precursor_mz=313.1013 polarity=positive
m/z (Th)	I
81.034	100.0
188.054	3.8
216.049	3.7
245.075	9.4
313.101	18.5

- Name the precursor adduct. [M+H]+
- Formulas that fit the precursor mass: C17H16N2O2S (+2.5 ppm), C19H14F2O2 (-6.9 ppm), C10H16F3N4O2P (-7.3 ppm); 56 CHNOPSFCl formulas within 10 ppm
- State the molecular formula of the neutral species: C17H16N2O2S
- Assign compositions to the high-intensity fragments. 245.075 C13H13N2OS+; 216.049 C12H10NOS+; 188.054 C11H10NS+; 81.034 C5H5O+
- Tentative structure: O=C(Cc1nc(Cc2ccccc2)cs1)NCc1ccco1
- Instrument: Bruker timsTOF Pro 2
- Energy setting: 20 eV
- Collision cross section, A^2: 176.8
